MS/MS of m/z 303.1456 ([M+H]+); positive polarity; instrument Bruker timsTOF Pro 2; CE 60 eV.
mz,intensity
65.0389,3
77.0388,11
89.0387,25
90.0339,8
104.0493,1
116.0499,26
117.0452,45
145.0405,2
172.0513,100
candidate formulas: C7H20ClFN8O2 (+0.5 ppm), C15H18N4O3 (+1.4 ppm), C14H22O7 (+5.9 ppm); 33 CHNOPSFCl formulas within 10 ppm
formula: C15H18N4O3
fragments: 172.0513 C9H6N3O+, 77.0388 C6H5+
smiles: CC(C)OC(=O)CCNC(=O)c1cnn(-c2ccccc2)n1
